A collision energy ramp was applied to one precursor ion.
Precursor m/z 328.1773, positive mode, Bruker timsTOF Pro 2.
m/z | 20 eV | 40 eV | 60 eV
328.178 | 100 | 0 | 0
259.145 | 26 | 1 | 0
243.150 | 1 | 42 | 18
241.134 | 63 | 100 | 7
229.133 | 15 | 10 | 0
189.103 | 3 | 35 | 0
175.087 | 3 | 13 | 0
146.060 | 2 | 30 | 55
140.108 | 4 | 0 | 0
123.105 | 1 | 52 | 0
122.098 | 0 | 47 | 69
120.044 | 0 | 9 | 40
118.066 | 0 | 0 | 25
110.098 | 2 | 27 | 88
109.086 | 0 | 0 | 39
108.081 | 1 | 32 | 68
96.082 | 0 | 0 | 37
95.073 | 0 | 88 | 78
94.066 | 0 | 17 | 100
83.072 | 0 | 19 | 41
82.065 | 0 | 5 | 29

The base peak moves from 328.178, C17H22N5O2+, at the lowest energy to 94.066, C6H8N+, at the highest.
Adduct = [M+H]+
Fragments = 259.145 C15H19N2O2+, 243.150 C15H19N2O+, 241.134 C15H17N2O+, 229.133 C14H17N2O+, 189.103 C11H13N2O+, 175.087 C10H11N2O+, 146.060 C9H8NO+, 123.105 C8H13N+
Formula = C17H21N5O2
Smiles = N#Cc1ccccc1OCCN1CCCC(O)(Cn2ccnn2)C1
